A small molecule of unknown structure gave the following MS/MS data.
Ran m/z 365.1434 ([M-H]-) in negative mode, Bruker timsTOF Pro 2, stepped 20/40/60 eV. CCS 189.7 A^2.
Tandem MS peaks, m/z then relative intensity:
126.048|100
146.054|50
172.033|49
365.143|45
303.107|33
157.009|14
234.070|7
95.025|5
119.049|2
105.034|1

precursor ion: C17H19F2N4O3-
formula: C17H20F2N4O3
rdbe: 9
smiles: Cn1cc(NC(=O)NCC2(c3ccccc3)COCCO2)c(C(F)F)n1
